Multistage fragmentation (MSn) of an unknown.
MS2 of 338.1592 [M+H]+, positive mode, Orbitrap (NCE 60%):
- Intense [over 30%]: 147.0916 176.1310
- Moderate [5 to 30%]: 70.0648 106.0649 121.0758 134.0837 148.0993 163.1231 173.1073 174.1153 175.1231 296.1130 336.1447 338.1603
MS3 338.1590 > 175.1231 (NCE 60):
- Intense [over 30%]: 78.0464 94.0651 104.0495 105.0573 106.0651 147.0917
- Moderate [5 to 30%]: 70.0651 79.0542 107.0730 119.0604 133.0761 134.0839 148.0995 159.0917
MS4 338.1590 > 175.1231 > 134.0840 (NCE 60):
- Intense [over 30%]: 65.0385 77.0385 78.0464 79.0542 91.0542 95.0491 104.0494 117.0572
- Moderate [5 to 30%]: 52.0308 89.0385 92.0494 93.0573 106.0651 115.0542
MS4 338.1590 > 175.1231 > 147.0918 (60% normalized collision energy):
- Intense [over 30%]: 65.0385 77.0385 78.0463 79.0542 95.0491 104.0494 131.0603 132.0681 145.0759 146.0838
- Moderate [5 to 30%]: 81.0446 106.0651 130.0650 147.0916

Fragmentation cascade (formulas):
C16H19F3N5+ -(C5H4F3N3)-> C11H15N2+ -(C3H5)-> C8H10N2+
C16H19F3N5+ -(C5H4F3N3)-> C11H15N2+ -(C2H4)-> C9H11N2+
FORMULA	C16H18F3N5
SMILES	Cc1cc(CNc2nccc(C(F)(F)F)n2)cc(N2CCCC2)n1
